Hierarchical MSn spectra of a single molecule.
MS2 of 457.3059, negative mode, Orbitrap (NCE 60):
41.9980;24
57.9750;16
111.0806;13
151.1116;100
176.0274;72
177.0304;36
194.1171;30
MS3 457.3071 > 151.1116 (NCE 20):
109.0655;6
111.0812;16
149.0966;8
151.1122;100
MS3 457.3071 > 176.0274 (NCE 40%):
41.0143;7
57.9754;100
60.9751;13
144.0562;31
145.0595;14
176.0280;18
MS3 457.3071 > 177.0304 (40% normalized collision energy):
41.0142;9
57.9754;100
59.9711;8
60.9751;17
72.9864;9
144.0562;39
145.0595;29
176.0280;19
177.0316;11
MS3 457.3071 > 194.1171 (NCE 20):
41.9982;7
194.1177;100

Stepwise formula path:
C27H41N2O4- -(C16H25NO2)-> C11H16NO2-
Question: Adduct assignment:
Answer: [M-H]-
Question: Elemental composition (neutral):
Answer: C27H42N2O4
Question: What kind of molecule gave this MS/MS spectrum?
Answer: Lipids and lipid-like molecules > Prenol lipids > Monoterpenoids
Question: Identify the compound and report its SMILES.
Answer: C1CC2(C(=O)NCCCCCNC(=O)C34CCC(C)(C(=O)C3)C4(C)C)CC(=O)C1(C)C2(C)C
